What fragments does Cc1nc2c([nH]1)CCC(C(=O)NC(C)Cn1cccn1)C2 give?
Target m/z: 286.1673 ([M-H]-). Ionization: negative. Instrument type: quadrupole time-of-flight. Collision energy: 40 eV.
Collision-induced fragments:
67.0308:121[C3H3N2-] 107.0618:999[C6H7N2-] 133.0772:36[C8H9N2-] 218.1292:65[C12H16N3O-]
